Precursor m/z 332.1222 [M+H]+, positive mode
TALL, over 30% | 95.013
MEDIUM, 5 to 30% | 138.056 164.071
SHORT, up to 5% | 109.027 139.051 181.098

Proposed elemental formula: C14H16F3N3O3. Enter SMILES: O=C(NC1(C(F)(F)F)CC1)N1CCN(C(=O)c2ccco2)CC1. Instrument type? Bruker timsTOF Pro 2. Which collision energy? 40 eV. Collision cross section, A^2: 164.8.
